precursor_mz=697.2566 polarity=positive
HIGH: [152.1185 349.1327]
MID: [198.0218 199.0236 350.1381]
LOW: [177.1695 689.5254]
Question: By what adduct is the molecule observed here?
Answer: [2M+H]+
Question: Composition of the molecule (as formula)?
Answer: C16H20N4O3S
Question: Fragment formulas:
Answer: 349.1327 C16H21N4O3S+; 152.1185 C8H14N3+
Question: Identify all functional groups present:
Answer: amide; aniline nitrogen; sulfonamide; benzene ring; piperidine; imidazole
Question: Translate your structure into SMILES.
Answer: c1cc(C(=O)N2CCCC(c3ncc[nH]3)C2)ccc1NS(C)(=O)=O
Question: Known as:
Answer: N-{4-[3-(1H-imidazol-2-yl)piperidine-1-carbonyl]phenyl}methanesulfonamide
Question: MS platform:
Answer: Bruker timsTOF Pro 2
Question: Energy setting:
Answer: 60 eV
Question: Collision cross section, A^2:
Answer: 249.8
